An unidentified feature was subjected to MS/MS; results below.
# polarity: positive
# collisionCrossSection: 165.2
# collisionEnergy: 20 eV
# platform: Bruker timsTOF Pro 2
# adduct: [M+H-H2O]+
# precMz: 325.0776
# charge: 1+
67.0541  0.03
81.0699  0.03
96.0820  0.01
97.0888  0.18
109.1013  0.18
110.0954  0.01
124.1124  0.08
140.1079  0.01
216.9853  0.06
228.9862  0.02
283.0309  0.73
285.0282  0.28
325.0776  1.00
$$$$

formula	C15H19ClN2O3S
smiles	CCC(O)C1CCCCN1S(=O)(=O)c1cc(Cl)ccc1C#N
